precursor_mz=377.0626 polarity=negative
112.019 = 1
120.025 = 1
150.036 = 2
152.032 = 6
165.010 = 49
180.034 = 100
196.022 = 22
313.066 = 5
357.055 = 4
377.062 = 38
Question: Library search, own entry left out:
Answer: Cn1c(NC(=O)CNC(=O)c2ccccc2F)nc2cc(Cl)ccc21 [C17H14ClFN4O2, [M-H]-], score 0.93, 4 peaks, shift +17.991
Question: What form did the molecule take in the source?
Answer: [M-H]-
Question: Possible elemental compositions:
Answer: C17H13ClF2N4O2 (+1.0 ppm), C17H21ClF2OS2 (+2.2 ppm), C16H17ClF2O6 (+4.5 ppm), C21H7FN6O (+8.8 ppm), C11H20ClFN2O7S (+9.3 ppm); 175 CHNOPSFCl formulas within 10 ppm
Question: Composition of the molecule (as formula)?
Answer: C17H13ClF2N4O2
Question: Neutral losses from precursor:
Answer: FH (hydrogen fluoride) to 357.055
Question: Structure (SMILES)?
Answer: Cn1c(NC(=O)CNC(=O)c2ccc(F)cc2F)nc2cc(Cl)ccc21
Question: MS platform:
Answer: Bruker timsTOF Pro 2
Question: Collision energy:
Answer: 20/40/60 eV combined
Question: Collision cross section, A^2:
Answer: 190.3
